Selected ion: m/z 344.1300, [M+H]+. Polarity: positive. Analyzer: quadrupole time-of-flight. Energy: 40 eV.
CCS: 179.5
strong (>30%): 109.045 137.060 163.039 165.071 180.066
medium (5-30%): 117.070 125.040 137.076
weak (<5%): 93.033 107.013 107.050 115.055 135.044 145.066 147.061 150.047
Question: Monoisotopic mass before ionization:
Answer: 343.1220
Question: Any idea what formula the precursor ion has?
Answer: C19H19FNO4+
Question: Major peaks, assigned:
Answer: 165.071 C10H10FO+, 163.039 C9H7O3+, 109.045 C7H6F+
Question: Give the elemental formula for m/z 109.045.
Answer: C7H6F+
Question: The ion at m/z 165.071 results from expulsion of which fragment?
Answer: C9H9NO3
Question: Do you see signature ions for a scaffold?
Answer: 109.045 = fluorobenzyl
Question: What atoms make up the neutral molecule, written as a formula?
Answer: C19H18FNO4
Question: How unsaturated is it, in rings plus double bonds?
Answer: 11
Question: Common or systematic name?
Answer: N-(7-fluoro-2,3,4,5-tetrahydro-1-benzoxepin-5-yl)-2,3-dihydro-1,4-benzodioxine-5-carboxamide
Question: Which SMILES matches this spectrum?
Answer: O=C(NC1CCCOc2ccc(F)cc21)c1cccc2c1OCCO2
